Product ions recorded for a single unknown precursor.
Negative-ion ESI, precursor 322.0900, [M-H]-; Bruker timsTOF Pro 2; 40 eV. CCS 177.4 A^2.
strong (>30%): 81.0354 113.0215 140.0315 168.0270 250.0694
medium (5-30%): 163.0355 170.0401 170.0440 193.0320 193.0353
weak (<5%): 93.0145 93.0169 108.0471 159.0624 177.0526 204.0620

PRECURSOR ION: C16H14F2NO4-
FRAGMENTS: 168.0270 C8H4F2NO-; 140.0315 C7H4F2N-; 113.0215 C6H3F2-
FORMULA: C16H15F2NO4
SMILES: o1cc(C(=O)N(CCC(=O)O)Cc2ccc(F)c(F)c2)cc1C
